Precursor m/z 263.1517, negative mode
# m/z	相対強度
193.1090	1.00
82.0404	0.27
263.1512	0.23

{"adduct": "[M-H]-", "candidate_formulas": "C13H20N4O2 (+1.3 ppm), C10H21FN4O3 (-3.0 ppm), C8H21ClN8 (+4.6 ppm), C11H25N2O3P (-4.9 ppm), C12H25ClN2O2 (-5.6 ppm); 7 CHNOPSFCl formulas within 10 ppm", "formula": "C13H20N4O2", "precursor_ion": "C13H19N4O2-", "fragments": "193.1090 C9H13N4O-, 82.0404 C3H4N3-", "smiles": "CCCC(=O)N1CCCCC1C(=O)Nc1cc[nH]n1", "instrument": "Bruker timsTOF Pro 2", "collision_energy": "20/40/60 eV combined", "ccs": "173.1"}
